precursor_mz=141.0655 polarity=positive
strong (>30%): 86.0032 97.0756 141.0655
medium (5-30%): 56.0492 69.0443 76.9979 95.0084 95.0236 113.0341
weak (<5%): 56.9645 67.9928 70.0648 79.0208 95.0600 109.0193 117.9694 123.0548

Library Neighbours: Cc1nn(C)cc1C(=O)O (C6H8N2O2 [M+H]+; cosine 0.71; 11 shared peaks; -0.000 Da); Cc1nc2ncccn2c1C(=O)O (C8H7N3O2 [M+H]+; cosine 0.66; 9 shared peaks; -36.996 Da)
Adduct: [M+H]+
Neutral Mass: 140.0586
Formula: C6H8N2O2
Fragments: 113.0341 C4H5N2O2+, 97.0756 C5H9N2+, 95.0600 C5H7N2+, 95.0236 C4H3N2O+, 69.0443 C3H5N2+
Smiles: CCc1[nH]ncc1C(=O)O
Instrument: Orbitrap ID-X
Collision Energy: 20% (normalized)
